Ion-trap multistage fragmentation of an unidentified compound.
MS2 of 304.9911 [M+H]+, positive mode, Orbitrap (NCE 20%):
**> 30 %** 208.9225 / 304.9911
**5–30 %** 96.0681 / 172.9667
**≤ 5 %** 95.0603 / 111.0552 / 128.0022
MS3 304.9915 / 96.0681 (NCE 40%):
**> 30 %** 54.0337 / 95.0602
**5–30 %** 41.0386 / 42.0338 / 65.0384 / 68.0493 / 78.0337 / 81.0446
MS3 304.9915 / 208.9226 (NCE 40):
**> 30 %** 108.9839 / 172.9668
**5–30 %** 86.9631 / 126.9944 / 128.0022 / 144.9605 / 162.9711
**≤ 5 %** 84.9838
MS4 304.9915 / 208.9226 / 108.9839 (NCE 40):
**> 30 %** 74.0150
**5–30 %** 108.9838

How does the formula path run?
C11H11Cl2N2O2S+, minus C6H3Cl2O2S gives C5H8N2+
C11H11Cl2N2O2S+, minus C5H8N2 gives C6H3Cl2O2S+, minus ClHO2S gives C6H2Cl+
FORMULA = C11H10Cl2N2O2S
SMILES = c1(C)cc(C)n(S(=O)(=O)c2cc(Cl)ccc2Cl)n1
